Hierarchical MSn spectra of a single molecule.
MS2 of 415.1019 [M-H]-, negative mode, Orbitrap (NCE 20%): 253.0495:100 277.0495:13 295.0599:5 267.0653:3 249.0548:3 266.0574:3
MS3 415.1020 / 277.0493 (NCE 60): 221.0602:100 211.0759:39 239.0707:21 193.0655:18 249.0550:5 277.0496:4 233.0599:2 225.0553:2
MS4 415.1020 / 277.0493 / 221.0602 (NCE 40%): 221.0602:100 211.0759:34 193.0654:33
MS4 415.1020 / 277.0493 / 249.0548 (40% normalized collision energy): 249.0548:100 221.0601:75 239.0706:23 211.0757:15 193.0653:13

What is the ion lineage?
C21H19O9-, minus C4H10O5 gives C17H9O4-, minus C2O2 gives C15H9O2-
C21H19O9-, minus C4H10O5 gives C17H9O4-, minus CO gives C16H9O3-
Formula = C21H20O9
Np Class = Polyketides; Polycyclic aromatic polyketides
Smiles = Cc1cc(OC2OC(CO)C(O)C(O)C2O)c2c(c1)C(=O)c1cccc(O)c1C2=O
Name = Chrysophanein
